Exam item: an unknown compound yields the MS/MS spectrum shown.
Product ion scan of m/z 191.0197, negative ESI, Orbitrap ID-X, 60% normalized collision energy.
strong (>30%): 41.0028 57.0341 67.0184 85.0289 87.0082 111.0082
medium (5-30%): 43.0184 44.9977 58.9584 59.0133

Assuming [M-H]-, subtracting the adduct gives 191.0197 + 1.0073 = 192.0270 Da for the neutral.
Mass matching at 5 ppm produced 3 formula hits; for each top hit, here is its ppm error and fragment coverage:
C6H8O7 -0.1 ppm, 96%
C7H7ClF2N2 +2.1 ppm, 0%
C7H12O2S2 -4.7 ppm, 60%
Since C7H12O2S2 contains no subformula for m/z 87.0082, and C6H8O7 yields C3H3O3-, the latter is preferred.
Fragments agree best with C6H8O7, which has 3 rings plus double bonds and a -0.1 ppm error.
Formulas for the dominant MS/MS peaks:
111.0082 C5H3O3-, loss of CH4O4
87.0082 C3H3O3-, loss of C3H4O4
85.0289 C4H5O2-, loss of C2H2O5
67.0184 C4H3O-, loss of C2H4O6
59.0133 C2H3O2-, loss of C4H4O5; acetate or sugar cross-ring ion
57.0341 C3H5O-, loss of C3H2O6
44.9977 CHO2-, loss of C5H6O5
43.0184 C2H3O-, loss of C4H4O6
41.0028 C2HO-, loss of C4H6O6
Structural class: Tricarboxylic acids and derivatives
Thus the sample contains citric acid (C6H8O7), drawn as O=C(O)CC(O)(CC(=O)O)C(=O)O.
